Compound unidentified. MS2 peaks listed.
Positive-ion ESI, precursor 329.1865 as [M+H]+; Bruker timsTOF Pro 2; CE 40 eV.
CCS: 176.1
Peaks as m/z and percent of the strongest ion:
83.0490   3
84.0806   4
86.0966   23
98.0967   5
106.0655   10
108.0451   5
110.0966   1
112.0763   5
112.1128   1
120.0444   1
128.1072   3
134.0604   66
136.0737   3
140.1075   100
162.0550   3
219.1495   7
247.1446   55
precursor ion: C19H25N2O3+
fragments: 247.1446 C14H19N2O2+; 219.1495 C13H19N2O+; 140.1075 C8H14NO+; 134.0604 C8H8NO+; 112.0763 C6H10NO+; 106.0655 C7H8N+; 98.0967 C6H12N+; 86.0966 C5H12N+
diagnostic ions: 84.0806 = tetrahydropyridinium (piperidine type)
formula: C19H24N2O3
rdbe: 9
groups: amide; benzene ring; piperidine
smiles: O=C(C1CN(C(=O)C2CCC2)c2ccccc2O1)N1CCCCC1
